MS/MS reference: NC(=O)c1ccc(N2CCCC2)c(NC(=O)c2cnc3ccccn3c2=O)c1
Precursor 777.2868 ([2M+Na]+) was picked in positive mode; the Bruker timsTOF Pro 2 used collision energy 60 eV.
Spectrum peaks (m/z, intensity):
400.138 / 100 (C20H19N5NaO3+) | 173.034 / 13 (C9H5N2O2+) | 141.002 / 8 | 140.998 / 5
